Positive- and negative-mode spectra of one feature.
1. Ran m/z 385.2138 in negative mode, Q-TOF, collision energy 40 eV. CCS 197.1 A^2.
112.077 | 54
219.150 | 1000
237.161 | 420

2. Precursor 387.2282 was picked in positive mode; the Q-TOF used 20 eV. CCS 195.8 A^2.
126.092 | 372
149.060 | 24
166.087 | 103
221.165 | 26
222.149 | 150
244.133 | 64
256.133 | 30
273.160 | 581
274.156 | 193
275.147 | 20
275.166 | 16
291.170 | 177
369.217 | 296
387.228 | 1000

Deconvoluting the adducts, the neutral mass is 386.2211 from 385.2138 as [M-H]-; 386.2209 from 387.2282 as [M+H]+.
1. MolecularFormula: C22H30N2O4
2. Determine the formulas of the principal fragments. from the [M-H]- precursor, 237.161 C13H21N2O2-, 219.150 C13H19N2O-, 112.077 C6H10NO-
3. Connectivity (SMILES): O=C(NCC(C(=O)O)c1ccccc1)C1CCC(NC(=O)C2CCCC2)CC1
